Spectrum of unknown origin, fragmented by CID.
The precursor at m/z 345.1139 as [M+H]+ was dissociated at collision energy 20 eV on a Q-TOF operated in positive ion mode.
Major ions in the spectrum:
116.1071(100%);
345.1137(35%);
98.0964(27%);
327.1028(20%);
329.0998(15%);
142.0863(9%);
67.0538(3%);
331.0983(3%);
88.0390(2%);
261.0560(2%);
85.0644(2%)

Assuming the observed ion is [M+H]+, M is 345.1139 - 1.0073 = 344.1066 Da.
Of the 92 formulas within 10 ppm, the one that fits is C16H22Cl2N2O2 (+2.3 ppm, RDBE 6).
Formulas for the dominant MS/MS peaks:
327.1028 C16H21Cl2N2O+, loss of water (H2O)
142.0863 C7H12NO2+, loss of C9H11Cl2N
116.1071 C6H14NO+, loss of C10H9Cl2NO
98.0964 C6H12N+, loss of C10H11Cl2NO2
67.0538 C5H7+, loss of C11H16Cl2N2O2
Pretty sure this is CN(CC1CC(O)C1)C(=O)NCCCc1ccc(Cl)cc1Cl - formula checks out as C16H22Cl2N2O2.
